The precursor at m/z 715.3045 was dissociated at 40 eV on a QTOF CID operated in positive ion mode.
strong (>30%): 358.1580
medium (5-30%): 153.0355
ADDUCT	[2M+H]+
FORMULA	C19H20FN3O3
